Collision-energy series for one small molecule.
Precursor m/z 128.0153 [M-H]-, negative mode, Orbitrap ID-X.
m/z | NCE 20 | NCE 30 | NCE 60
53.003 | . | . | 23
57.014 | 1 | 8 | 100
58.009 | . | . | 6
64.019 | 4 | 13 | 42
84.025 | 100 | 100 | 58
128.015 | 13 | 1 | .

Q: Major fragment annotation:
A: 84.025 C4H3FN-; 64.019 C4H2N-
Q: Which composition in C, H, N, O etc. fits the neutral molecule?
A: C5H4FNO2
Q: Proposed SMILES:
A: O=C(O)c1cc(F)c[nH]1
